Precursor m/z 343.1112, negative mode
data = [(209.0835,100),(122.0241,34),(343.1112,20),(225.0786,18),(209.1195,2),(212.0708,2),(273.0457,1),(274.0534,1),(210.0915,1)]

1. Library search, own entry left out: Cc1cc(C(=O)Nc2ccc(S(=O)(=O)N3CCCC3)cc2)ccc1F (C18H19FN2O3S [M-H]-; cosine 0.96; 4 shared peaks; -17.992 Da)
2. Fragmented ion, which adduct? [M-H]-
3. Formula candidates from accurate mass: C13H27Cl2N2O2P (-0.7 ppm), C11H23ClFN4O3P (+1.3 ppm), C18H20N2O3S (-2.9 ppm), C16H19F3N2OS (+4.2 ppm), C11H20N8OS2 (-4.9 ppm); 41 CHNOPSFCl formulas within 5 ppm
4. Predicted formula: C18H20N2O3S
5. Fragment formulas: 209.0835 C14H11NO-
6. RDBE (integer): 10
7. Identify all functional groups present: amide; sulfonamide; benzene ring; pyrrolidine
8. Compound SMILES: Cc1cccc(C(=O)Nc2ccc(S(=O)(=O)N3CCCC3)cc2)c1
9. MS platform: Orbitrap ID-X
10. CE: NCE 45
